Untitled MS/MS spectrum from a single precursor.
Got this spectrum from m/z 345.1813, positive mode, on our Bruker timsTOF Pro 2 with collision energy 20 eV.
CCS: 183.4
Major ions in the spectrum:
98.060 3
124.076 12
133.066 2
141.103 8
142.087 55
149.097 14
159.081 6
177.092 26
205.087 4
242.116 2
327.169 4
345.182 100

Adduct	[M+H]+
Formula	C19H24N2O4
Name	1-{1-[(1r,3r)-3-hydroxy-1-(4-methoxyphenyl)cyclobutanecarbonyl]azetidin-3-yl}pyrrolidin-2-one
Smiles	COc1ccc(C2(C(=O)N3CC(N4CCCC4=O)C3)CC(O)C2)cc1
